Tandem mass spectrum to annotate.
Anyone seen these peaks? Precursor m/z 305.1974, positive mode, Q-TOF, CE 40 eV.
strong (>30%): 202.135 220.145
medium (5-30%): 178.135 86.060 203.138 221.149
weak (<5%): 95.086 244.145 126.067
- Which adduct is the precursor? [M+H]+
- Chemical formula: C16H24N4O2
- Please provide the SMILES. O=C(CC1COCCN1)Nc1cc(C2CC3CCC2C3)[nH]n1
